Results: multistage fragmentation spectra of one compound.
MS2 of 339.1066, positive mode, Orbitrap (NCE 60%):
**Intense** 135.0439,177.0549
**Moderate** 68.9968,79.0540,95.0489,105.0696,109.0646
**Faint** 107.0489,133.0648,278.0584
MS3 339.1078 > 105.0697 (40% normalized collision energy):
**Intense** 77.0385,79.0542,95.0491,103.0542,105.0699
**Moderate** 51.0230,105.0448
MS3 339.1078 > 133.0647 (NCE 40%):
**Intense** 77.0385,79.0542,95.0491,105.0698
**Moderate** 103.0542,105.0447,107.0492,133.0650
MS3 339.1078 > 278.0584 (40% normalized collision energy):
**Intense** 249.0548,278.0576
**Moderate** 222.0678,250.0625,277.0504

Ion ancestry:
C16H19O8+ -(C7H10O7)-> C9H9O+
adduct: [M+H]+
formula: C16H18O8
smiles: c1ccc2oc(=O)cc(OC3OC(CO)C(O)C(O)C3O)c2c1C
name: Gerberinside
reported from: Ethulia conyzoides, Gerbera jamesonii, Gerbera delavayi, Ethulia vernonioides
